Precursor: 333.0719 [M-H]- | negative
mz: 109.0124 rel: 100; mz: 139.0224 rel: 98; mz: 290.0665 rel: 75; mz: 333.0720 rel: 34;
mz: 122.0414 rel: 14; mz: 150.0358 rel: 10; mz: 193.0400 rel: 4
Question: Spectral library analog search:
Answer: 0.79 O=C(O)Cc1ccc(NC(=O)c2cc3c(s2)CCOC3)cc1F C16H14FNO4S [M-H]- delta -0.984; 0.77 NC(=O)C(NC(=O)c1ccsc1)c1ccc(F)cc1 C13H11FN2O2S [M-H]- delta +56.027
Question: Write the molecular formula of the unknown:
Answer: C16H15FN2O3S
Question: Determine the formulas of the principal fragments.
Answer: 290.0665 C15H13FNO2S-; 150.0358 C8H5FNO-; 139.0224 C7H7OS-; 122.0414 C7H5FN-
Question: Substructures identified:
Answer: amide, benzene ring, thiophene, aryl fluoride
Question: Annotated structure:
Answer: c12cc(C(=O)NC(C(N)=O)c3ccc(F)cc3)sc1CCOC2
Question: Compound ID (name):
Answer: 2-(4-fluorophenyl)-2-({4H,6H,7H-thieno[3,2-c]pyran-2-yl}formamido)acetamide
Question: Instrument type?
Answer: Bruker timsTOF Pro 2
Question: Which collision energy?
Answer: 20/40/60 eV combined
Question: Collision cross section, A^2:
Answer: 181.4
